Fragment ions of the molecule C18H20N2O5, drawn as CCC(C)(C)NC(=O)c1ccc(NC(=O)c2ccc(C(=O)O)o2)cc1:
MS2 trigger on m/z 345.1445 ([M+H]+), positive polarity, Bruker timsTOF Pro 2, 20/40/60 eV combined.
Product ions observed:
[275.067, 1.00], [258.041, 0.88], [121.029, 0.54], [139.003, 0.51], [257.056, 0.34], [95.013, 0.17], [138.019, 0.15], [232.061, 0.11], [93.034, 0.08], [214.051, 0.05], [345.145, 0.05], [120.045, 0.05], [92.050, 0.02]
Collision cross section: 193.8
